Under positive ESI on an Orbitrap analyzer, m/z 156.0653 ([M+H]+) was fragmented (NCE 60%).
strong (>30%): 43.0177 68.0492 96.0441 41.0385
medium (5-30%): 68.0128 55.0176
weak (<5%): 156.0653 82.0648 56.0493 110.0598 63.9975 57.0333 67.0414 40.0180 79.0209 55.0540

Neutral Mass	155.0582
Precursor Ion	C7H10NO3+
Fragments	96.0441 C5H6NO+; 82.0648 C5H8N+; 68.0492 C4H6N+; 68.0128 C3H2NO+; 56.0493 C3H6N+
Neutral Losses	C4H8O2 (C4H8O2) to 68.0128
Formula	C7H9NO3
Rdbe	4
Groups	carboxylic acid
Smiles	o1c(CC)nc(C(=O)O)c1C
